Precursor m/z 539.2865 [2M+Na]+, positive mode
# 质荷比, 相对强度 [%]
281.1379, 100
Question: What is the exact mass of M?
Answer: 258.1481
Question: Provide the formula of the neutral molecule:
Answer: C14H18N4O
Question: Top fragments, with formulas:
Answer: 281.1379 C14H18N4NaO+
Question: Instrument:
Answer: Bruker timsTOF Pro 2
Question: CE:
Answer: 40 eV
Question: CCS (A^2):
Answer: 230.4
